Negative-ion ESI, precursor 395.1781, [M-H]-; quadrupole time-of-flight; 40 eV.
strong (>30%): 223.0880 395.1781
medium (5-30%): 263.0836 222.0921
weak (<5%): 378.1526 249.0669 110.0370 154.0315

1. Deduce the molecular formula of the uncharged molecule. C23H25FN2O3
2. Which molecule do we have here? N-[3-fluoro-4-(morpholine-4-carbonyl)phenyl]-2-(1,2,3,4-tetrahydronaphthalen-1-yl)acetamide
3. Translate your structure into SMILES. c1ccc2c(c1)CCCC2CC(=O)Nc1ccc(C(=O)N2CCOCC2)c(F)c1
